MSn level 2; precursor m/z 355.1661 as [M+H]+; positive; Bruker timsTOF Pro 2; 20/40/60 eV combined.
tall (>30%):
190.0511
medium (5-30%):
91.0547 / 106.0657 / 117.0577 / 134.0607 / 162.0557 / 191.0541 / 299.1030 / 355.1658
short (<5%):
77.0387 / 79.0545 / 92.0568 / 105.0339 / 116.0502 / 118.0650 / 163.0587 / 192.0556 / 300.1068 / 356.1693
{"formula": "C20H22N2O4", "smiles": "CC(C)(C)c1ccc(O)c(NC(=O)c2cccc(N3CCOC3=O)c2)c1"}
